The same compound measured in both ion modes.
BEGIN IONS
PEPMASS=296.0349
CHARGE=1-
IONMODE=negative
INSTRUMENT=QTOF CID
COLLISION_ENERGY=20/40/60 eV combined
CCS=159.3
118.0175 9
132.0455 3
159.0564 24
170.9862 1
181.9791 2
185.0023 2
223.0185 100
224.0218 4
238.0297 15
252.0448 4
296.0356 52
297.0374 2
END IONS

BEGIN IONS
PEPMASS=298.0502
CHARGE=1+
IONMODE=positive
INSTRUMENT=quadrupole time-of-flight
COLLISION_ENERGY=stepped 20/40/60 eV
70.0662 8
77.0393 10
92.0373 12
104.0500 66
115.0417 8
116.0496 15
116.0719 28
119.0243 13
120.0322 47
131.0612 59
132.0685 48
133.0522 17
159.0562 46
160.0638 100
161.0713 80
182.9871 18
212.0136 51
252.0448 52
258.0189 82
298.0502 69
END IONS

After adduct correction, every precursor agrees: 297.0422 from 296.0349 as [M-H]-, 297.0429 from 298.0502 as [M+H]+.
formula	C11H11N3O5S
fragments	from the [M+H]+ precursor, 258.0189 C8H8N3O5S+; 252.0448 C10H10N3O3S+; 161.0713 C9H9N2O+; 160.0638 C9H8N2O+; 131.0612 C8H7N2+
smiles	O=C(O)CNS(=O)(=O)c1cnc2onc(C3CC3)c2c1
